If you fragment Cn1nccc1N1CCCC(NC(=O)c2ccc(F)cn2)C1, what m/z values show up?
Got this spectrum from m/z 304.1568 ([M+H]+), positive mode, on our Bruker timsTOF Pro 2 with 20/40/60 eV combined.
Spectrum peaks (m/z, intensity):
95.062;3.6 96.025;6.9 96.057;6.2 110.072;6.4 122.073;2.8 134.073;2.4 136.088;4.9 148.088;3.0 149.095;2.8 164.119;45.4 304.158;100.0
CCS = 170.4
